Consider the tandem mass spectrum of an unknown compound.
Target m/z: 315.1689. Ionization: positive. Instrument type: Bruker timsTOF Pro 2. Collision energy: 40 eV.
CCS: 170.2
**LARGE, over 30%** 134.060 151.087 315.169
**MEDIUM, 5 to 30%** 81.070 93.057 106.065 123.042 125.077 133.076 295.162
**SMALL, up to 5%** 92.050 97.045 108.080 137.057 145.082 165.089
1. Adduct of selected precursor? [M+H]+
2. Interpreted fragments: 151.087 C8H11N2O+, 134.060 C8H8NO+, 106.065 C7H8N+
3. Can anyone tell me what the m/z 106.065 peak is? C7H8N+
4. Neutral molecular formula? C16H21F3N2O
5. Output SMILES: c1ncccc1CCC(=O)NC1CCCCC1CC(F)(F)F
